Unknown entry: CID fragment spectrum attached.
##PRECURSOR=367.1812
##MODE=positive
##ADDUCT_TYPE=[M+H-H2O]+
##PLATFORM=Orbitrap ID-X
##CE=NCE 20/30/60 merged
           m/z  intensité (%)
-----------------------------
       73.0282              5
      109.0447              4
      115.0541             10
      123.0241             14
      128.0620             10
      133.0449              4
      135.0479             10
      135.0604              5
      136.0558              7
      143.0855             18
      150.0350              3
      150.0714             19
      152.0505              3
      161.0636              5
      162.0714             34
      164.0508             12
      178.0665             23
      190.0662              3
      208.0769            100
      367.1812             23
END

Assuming [M+H-H2O]+, what neutral mass results? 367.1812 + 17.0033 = 384.1845 Da.
Elemental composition C22H25FN2O3 (-1.1 ppm, RDBE 11), picked from 39 formulas within 5 ppm.
Interpretation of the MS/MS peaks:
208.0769 C11H11FNO2+, loss of C11H13N
178.0665 C10H9FNO+, loss of C12H15NO
164.0508 C9H7FNO+, loss of C13H17NO
162.0714 C10H9FN+, loss of C12H15NO2
150.0714 C9H9FN+, loss of C13H15NO2
143.0855 C11H11+, loss of C11H13FN2O2
123.0241 C7H4FO+, loss of C15H20N2O
Substructure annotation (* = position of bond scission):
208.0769 *C(=O)c1cc(F)ccc1N1CCOCC1
178.0665 *c1cc(F)ccc1N1CCOCC1
143.0855 *CC1(C(*)c2ccccc2)CC1
123.0241 *C(=O)c1cc(F)ccc1*
Verdict: O=C(NCC1(C(O)c2ccccc2)CC1)c1cc(F)ccc1N1CCOCC1 (formula C22H25FN2O3).
